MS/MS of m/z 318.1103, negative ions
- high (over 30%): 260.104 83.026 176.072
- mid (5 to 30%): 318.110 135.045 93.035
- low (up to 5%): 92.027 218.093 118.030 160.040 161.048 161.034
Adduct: [M-H]-
Candidate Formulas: C9H23Cl2N5O3 (-0.7 ppm), C21H15F2N (+1.0 ppm), C15H17N3O5 (+2.4 ppm), C13H19F2N3O2S (+3.0 ppm); 47 CHNOPSFCl formulas within 10 ppm
Formula: C15H17N3O5
Precursor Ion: C15H16N3O5-
Name: 2-(3-{[2-(5-methyl-1,2,4-oxadiazol-3-yl)propan-2-yl]carbamoyl}phenoxy)acetic acid
Smiles: Cc1nc(C(C)(C)NC(=O)c2cccc(OCC(=O)O)c2)no1
Instrument: Bruker timsTOF Pro 2
Collision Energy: stepped 20/40/60 eV
Ccs: 172.5
